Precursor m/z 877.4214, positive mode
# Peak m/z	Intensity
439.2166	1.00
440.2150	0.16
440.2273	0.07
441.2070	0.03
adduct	[2M+H]+
neutral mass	438.2089
formula	C24H30N4O2S
precursor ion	C48H61N8O4S2+
rdbe	12
instrument	Bruker timsTOF Pro 2
collision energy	20 eV
ccs	286.9
